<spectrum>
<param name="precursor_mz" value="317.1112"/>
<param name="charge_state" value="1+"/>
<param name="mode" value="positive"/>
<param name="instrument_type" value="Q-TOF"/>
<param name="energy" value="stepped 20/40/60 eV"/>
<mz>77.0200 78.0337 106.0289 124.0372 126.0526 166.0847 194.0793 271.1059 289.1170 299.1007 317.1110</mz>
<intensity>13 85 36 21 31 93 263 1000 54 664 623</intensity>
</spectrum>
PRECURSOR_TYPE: [M+H]+
Composition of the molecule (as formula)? C14H15F3N2O3
Elucidated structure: C1CC1CN(CCC(F)(F)F)C(=O)c1ccc(C(=O)O)nc1
